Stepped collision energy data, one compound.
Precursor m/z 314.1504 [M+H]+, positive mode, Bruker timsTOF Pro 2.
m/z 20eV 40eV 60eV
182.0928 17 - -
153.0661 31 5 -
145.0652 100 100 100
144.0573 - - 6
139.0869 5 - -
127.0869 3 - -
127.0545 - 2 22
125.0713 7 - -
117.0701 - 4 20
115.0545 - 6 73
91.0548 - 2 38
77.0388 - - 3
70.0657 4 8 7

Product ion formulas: 182.0928 C8H12N3O2+; 153.0661 C7H9N2O2+; 145.0652 C10H9O+; 127.0545 C10H7+; 117.0701 C9H9+; 115.0545 C9H7+; 91.0548 C7H7+. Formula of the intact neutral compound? C17H19N3O3. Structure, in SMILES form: Cc1c(CNC(=O)N2CC(=O)N(C3CC3)C2)oc2ccccc12.
